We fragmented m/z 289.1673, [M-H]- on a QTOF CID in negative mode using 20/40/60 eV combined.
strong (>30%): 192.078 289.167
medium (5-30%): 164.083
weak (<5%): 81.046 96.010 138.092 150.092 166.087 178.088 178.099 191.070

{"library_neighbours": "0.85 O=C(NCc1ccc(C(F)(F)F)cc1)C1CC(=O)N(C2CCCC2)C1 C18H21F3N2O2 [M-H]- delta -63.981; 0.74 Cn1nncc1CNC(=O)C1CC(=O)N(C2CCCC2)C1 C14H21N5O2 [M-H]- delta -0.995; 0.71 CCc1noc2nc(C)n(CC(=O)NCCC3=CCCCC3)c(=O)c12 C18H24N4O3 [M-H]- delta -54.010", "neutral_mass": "290.1743", "candidate_formulas": "C15H22N4O2 (+1.0 ppm), C12H23FN4O3 (-2.9 ppm), C13H27N2O3P (-4.7 ppm), C14H27ClN2O2 (-5.3 ppm), C13H21F3N4 (+9.5 ppm); 11 CHNOPSFCl formulas within 10 ppm", "formula": "C15H22N4O2", "fragments": "192.078 C9H10N3O2-, 164.083 C8H10N3O-, 96.010 C4H2NO2-", "smiles": "Cn1nccc1CNC(=O)C1CC(=O)N(C2CCCC2)C1"}
